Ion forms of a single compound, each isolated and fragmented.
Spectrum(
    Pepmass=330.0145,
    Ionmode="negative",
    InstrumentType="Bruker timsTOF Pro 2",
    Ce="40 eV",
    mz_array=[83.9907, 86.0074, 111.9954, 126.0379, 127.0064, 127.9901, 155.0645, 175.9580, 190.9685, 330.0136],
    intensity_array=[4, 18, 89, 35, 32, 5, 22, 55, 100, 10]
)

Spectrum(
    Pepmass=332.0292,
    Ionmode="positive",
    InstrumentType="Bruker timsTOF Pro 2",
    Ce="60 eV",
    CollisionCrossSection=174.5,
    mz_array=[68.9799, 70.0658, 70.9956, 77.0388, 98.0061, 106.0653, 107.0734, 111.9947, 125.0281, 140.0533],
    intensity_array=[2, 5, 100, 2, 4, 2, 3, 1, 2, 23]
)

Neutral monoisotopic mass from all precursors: 331.0218 from 330.0145 as [M-H]-; 331.0219 from 332.0292 as [M+H]+.
Anyone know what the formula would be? C12H14ClN3O2S2. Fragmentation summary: from the [M-H]- precursor, 190.9685 C5H4ClN2O2S-; 175.9580 C5H3ClNO2S-; 155.0645 C7H11N2S-; 126.0379 C6H8NS-; 111.9954 C5H3ClN-. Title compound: 5-chloro-N-{[2-(propan-2-yl)-1,3-thiazol-4-yl]methyl}pyridine-3-sulfonamide. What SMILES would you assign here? CC(C)c1nc(CNS(=O)(=O)c2cncc(Cl)c2)cs1.
